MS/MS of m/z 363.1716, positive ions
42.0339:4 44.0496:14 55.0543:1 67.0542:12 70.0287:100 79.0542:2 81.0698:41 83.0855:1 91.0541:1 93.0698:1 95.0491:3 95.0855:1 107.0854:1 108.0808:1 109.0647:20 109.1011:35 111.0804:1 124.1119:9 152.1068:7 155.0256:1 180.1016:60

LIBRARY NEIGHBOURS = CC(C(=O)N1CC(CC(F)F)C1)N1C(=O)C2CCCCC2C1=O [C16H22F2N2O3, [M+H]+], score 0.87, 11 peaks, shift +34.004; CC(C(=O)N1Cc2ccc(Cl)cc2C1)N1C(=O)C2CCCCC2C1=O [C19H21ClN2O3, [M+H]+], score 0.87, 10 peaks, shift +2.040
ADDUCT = [M+H]+
FORMULA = C19H23FN2O4
PRECURSOR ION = C19H24FN2O4+
FRAGMENTS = 180.1016 C10H14NO2+, 109.0647 C7H9O+, 81.0698 C6H9+, 70.0287 C3H4NO+, 44.0496 C2H6N+
SMILES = CCOc1cc(F)ccc1NC(=O)C(C)N1C(=O)C2CCCCC2C1=O
INSTRUMENT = Orbitrap ID-X
COLLISION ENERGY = 60% (normalized)
